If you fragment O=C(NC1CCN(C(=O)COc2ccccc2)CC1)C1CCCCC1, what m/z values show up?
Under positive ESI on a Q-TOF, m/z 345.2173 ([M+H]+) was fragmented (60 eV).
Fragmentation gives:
[68.0500 : 13% (C4H6N+) | 77.0390 : 100% (C6H5+) | 79.0545 : 33% (C6H7+) | 80.0494 : 2% (C5H6N+) | 82.0655 : 29% (C5H8N+) | 83.0730 : 20% (C5H9N+) | 83.0859 : 47% (C6H11+) | 84.0808 : 11% (C5H10N+) | 96.0811 : 7% (C6H10N+) | 107.0499 : 55% (C7H7O+) | 125.0843 : 4% (C7H11NO+) | 128.1082 : 4% (C7H14NO+) | 190.1240 : 2% (C12H16NO+)]
